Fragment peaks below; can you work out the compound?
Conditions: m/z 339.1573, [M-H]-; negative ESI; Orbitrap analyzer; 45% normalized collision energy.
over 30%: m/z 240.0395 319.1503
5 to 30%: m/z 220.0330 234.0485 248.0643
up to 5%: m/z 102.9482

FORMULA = C19H23F3O2
NAME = (E/Z)-E64FC26
SMILES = CCCCCCCCC=C1C=C(C(F)(F)F)c2cc(O)c(O)cc21
